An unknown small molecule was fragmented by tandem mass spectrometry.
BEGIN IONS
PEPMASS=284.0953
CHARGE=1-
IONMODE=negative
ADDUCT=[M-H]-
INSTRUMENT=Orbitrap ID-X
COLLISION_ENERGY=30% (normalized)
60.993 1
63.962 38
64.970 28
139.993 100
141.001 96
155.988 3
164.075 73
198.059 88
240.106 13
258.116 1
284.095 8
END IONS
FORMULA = C13H19NO4S
SMILES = C(C)CN(CCC)S(=O)(=O)c1ccc(C(=O)O)cc1
NAME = probenecid
